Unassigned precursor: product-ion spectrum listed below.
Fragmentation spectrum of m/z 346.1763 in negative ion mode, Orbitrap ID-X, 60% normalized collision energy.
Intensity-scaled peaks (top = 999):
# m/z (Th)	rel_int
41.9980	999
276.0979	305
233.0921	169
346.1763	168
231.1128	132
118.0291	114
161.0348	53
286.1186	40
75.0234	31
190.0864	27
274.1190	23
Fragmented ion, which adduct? [M-H]-
Report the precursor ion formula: C18H24N3O4-
Assigned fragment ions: 276.0979 C13H14N3O4-, 233.0921 C12H13N2O3-, 41.9980 CNO-
Which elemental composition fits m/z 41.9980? CNO-
What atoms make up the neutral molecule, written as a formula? C18H25N3O4
What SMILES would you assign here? CCCCCn1c(=O)[nH]c2cc(C(=O)NCCCOC)ccc2c1=O
